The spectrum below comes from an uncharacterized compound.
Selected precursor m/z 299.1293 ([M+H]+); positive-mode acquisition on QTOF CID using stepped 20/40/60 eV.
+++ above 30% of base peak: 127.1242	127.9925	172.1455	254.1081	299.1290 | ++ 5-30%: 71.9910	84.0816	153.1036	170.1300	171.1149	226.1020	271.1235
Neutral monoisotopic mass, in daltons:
298.1212
Parent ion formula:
C11H19N6O2S+
Base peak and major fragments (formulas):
254.1081 C10H16N5OS+, 127.9925 C3H2N3OS+, 127.1242 C7H15N2+
Assignment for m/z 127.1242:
C7H15N2+
Which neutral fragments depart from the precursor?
CH3NO (formamide (or NH3 + CO)) to 254.1081
Based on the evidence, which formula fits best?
C11H18N6O2S
How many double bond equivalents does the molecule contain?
6
Functional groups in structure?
amide, tertiary amine, urea, piperazine
Compound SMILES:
CC(C)(C(N)=O)N1CCN(C(=O)Nc2cnns2)CC1
